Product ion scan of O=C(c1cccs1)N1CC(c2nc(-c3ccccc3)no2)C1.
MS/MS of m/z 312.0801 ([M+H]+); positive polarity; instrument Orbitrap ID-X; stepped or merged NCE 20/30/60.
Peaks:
110.9896|100 C5H3OS+, 312.0804|13 C16H14N3O2S+,
55.0176|8 C3H3O+, 173.0710|6 C10H9N2O+
